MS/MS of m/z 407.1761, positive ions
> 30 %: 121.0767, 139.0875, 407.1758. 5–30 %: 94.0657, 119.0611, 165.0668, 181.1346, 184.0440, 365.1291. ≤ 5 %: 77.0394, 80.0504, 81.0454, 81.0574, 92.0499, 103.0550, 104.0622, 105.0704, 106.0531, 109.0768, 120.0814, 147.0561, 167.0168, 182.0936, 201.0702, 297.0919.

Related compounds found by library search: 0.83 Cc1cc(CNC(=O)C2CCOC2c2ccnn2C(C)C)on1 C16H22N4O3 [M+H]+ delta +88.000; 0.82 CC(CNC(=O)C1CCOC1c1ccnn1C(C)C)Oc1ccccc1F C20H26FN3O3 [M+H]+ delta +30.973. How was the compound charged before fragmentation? [M+H]+. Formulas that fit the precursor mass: C14H21F3N8O3 (-0.1 ppm), C18H34Cl2F2OS (+3.1 ppm), C19H26N4O4S (+3.3 ppm), C19H27ClN6S (-4.5 ppm); 139 CHNOPSFCl formulas within 10 ppm. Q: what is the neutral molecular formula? C19H26N4O4S. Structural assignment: CC(NC(=O)C1CCOC1c1ccnn1C(C)C)c1cccc(S(N)(=O)=O)c1. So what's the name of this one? (2S,3S)-2-[1-(propan-2-yl)-1H-pyrazol-5-yl]-N-[1-(3-sulfamoylphenyl)ethyl]oxolane-3-carboxamide. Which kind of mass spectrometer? Bruker timsTOF Pro 2. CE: 20/40/60 eV combined. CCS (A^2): 184.1.
